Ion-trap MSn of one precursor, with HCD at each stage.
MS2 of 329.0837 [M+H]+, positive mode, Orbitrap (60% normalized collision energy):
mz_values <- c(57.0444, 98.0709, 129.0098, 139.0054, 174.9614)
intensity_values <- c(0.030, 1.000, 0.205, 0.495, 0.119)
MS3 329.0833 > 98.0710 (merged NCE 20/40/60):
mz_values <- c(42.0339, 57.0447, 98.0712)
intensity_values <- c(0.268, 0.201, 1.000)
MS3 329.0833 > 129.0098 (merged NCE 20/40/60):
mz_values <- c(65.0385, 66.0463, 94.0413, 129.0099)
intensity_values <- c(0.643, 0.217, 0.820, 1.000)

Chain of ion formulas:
C13H18ClN4O2S+ -(C9H10ClNO2S)-> C4H8N3+
1. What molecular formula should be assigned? C13H17ClN4O2S
2. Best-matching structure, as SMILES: Cc1nc(C)n(C(C)CNS(=O)(=O)c2ccc(Cl)cc2)n1
